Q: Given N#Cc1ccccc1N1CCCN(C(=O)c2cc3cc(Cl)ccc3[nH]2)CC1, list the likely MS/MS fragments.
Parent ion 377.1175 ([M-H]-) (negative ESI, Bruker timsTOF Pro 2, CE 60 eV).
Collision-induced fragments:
strong (>30%): 150.0115 [C8H5ClN-]
medium (5-30%): 117.0455 [C7H5N2-] 143.0618 [C9H7N2-]
weak (<5%): 114.0347 [C8H4N-]
CCS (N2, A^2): 190.4
